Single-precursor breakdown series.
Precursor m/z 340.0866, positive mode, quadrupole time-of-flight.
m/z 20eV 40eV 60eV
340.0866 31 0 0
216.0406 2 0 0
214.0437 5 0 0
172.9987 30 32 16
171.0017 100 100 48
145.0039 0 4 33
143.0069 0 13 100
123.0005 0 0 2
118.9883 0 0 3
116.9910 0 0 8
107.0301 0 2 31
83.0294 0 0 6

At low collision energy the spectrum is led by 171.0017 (C8H5ClFO+); at high energy, 143.0069 (C7H5ClF+) takes over.
Which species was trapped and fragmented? [M+H]+. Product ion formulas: 171.0017 C8H5ClFO+, 143.0069 C7H5ClF+, 107.0301 C7H4F+. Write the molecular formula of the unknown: C15H15ClFN3O3. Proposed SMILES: Cc1nnc(C2CN(C(=O)c3cc(C)c(F)cc3Cl)CCO2)o1.
